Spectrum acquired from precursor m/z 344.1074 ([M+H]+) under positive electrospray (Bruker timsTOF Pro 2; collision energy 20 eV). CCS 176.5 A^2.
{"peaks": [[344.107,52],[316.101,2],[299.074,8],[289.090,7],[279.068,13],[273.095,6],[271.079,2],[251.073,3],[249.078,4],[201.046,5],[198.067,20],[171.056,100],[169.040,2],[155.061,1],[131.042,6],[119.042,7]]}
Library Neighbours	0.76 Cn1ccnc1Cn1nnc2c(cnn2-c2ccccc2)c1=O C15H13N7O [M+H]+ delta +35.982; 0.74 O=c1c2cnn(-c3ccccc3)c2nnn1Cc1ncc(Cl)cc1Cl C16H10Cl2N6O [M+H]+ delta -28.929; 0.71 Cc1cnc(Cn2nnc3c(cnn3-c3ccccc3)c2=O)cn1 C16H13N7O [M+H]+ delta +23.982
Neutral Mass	343.0993
Candidate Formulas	C15H11F2N7O (+2.4 ppm), C15H14FN7S (-4.1 ppm), C13H17N3O8 (-4.2 ppm); 77 CHNOPSFCl formulas within 10 ppm
Formula	C15H11F2N7O
Precursor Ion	C15H12F2N7O+
Name	3-{[1-(difluoromethyl)-1H-imidazol-2-yl]methyl}-7-phenyl-3H,4H,7H-pyrazolo[3,4-d][1,2,3]triazin-4-one
Smiles	O=c1c2cnn(-c3ccccc3)c2nnn1Cc1nccn1C(F)F
